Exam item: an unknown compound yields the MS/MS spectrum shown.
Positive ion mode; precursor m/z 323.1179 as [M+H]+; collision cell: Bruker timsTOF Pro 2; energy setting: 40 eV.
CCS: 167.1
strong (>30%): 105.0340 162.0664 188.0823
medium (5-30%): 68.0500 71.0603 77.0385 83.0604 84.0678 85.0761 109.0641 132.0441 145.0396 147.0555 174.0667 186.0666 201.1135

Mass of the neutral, [M+H]+ basis: 323.1179 - 1.0073 = 322.1106 Da
Candidates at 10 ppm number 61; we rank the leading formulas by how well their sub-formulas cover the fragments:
C14H16ClFN6 -0.9 ppm, 100%
C12H12F2N8O +1.3 ppm, 100%
C14H18N4O3S +2.1 ppm, 100%
C15H11FN8 +4.8 ppm, 100%
Spectrum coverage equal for C14H18N4O3S and C15H11FN8. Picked C14H18N4O3S, +2.1 ppm, RDBE 8.
The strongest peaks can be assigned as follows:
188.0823 C10H10N3O+, loss of C4H9NO2S
186.0666 C10H8N3O+, loss of C4H11NO2S
174.0667 C9H8N3O+, loss of C5H11NO2S
162.0664 C8H8N3O+, loss of C6H11NO2S
145.0396 C8H5N2O+, loss of C6H14N2O2S
84.0678 C4H8N2+, loss of C10H11N2O3S
83.0604 C4H7N2+, loss of C10H12N2O3S
77.0385 C6H5+, loss of C8H14N4O3S; phenyl
68.0500 C4H6N+, loss of C10H13N3O3S
This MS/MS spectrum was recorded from CCS(=O)(=O)N1CCN(c2noc(-c3ccccc3)n2)CC1, which has the formula C14H18N4O3S.
